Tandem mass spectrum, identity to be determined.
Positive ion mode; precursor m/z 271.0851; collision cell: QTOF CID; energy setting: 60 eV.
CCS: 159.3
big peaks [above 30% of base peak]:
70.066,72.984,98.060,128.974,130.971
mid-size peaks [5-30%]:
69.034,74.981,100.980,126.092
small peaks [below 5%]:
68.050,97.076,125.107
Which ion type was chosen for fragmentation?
[M+H]+
What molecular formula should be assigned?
C12H15ClN2O3
What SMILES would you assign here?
O=C(NCCCN1CCCC1=O)c1ccc(Cl)o1
